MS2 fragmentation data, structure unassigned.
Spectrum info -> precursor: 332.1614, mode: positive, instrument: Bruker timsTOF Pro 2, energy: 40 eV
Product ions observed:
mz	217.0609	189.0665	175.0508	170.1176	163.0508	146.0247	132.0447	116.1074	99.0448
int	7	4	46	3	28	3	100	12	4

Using [M+H]+, the arithmetic 332.1614 - 1.0073 gives 331.1541 Da for M.
Within 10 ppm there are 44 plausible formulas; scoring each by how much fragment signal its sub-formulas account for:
C10H21N9O2S +0.7 ppm, 73%
C17H21N3O4 +2.8 ppm, 100%
C11H22N7O3P +5.9 ppm, 74%
C10H18FN9O3 +7.4 ppm, 74%
C12H19F2N7O2 -8.2 ppm, 71%
Most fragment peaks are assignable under C17H21N3O4, so it is kept (+2.8 ppm, RDBE 9).
Assign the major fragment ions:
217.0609 C11H9N2O3+, loss of C6H13NO
189.0665 C10H9N2O2+, loss of C7H13NO2
175.0508 C9H7N2O2+, loss of C8H15NO2
170.1176 C9H16NO2+, loss of C8H6N2O2
163.0508 C8H7N2O2+, loss of C9H15NO2
116.1074 C6H14NO+, loss of C11H8N2O3
99.0448 C5H7O2+, loss of C12H15N3O2
Portions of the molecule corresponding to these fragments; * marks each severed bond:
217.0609 *C(=O)CCn1c(=O)[nH]c(=O)c2ccccc21
189.0665 *CCn1c(=O)[nH]c(=O)c2ccccc21
175.0508 *Cn1c(=O)[nH]c(=O)c2ccccc21
170.1176 *CCC(=O)N1CCOC(CC)C1
This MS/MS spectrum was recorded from CCC1CN(C(=O)CCn2c(=O)[nH]c(=O)c3ccccc32)CCO1, which has the formula C17H21N3O4.
